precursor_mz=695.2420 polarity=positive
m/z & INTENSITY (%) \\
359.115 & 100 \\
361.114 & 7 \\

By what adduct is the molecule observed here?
[2M+Na]+
Which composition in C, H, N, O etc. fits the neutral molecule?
C15H20N4O3S
MS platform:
Bruker timsTOF Pro 2
Energy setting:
20 eV
CCS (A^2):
254.1
